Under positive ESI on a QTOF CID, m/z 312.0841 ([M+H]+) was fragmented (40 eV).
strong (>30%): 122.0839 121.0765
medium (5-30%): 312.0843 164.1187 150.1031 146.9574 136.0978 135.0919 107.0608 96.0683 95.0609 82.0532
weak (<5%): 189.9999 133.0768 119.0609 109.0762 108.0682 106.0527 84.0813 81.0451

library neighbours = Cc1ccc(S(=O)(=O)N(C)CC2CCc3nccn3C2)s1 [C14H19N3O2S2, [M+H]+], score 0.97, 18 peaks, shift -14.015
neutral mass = 311.0762
candidate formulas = C13H17N3O2S2 (+1.9 ppm), C10H13ClF3N5O (+2.4 ppm), C8H18ClF3N3O2P (-2.9 ppm), C18H14FNOS (-3.8 ppm); 59 CHNOPSFCl formulas within 10 ppm
formula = C13H17N3O2S2
fragments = 122.0839 C7H10N2+; 121.0765 C7H9N2+; 82.0532 C4H6N2+
smiles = CN(CC1CCc2nccn2C1)S(=O)(=O)c1cccs1
